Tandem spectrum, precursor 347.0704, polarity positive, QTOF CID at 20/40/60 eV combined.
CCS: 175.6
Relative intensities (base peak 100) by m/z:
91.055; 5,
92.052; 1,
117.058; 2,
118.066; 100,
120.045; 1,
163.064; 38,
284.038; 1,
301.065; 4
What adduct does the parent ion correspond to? [M+H]+
Precursor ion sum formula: C16H15N2O5S+
Key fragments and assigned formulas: 301.065 C15H13N2O3S+; 163.064 C9H9NO2+; 118.066 C8H8N+; 91.055 C7H7+
What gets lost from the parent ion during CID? CH2O2 (formic acid (or H2O + CO)) to 301.065
Molecular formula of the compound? C16H14N2O5S
Substructures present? carboxylic acid; amide; aniline nitrogen; sulfonamide; benzene ring
2D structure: NC(=O)c1cccc(S(=O)(=O)N2c3ccccc3CC2C(=O)O)c1
Give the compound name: 1-(3-carbamoylbenzenesulfonyl)-2,3-dihydro-1H-indole-2-carboxylic acid
